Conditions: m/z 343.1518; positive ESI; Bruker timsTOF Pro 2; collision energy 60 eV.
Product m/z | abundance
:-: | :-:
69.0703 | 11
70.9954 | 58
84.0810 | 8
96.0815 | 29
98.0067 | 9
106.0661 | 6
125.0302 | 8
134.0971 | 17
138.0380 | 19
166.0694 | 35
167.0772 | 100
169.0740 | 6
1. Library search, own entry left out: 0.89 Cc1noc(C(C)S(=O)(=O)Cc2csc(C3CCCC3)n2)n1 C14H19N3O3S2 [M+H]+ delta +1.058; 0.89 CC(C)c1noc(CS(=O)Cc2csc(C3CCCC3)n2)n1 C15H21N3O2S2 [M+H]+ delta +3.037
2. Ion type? [M+H]+
3. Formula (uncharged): C16H26N2O2S2
4. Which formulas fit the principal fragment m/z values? 167.0772 C9H13NS+, 166.0694 C9H12NS+, 138.0380 C7H8NS+, 125.0302 C6H7NS+, 98.0067 C4H4NS+, 96.0815 C6H10N+, 84.0810 C5H10N+, 69.0703 C5H9+
5. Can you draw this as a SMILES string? CCC(C)(C)NC(=O)CS(=O)Cc1csc(C2CCCC2)n1
6. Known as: 2-[(2-cyclopentyl-1,3-thiazol-4-yl)methanesulfinyl]-N-(2-methylbutan-2-yl)acetamide
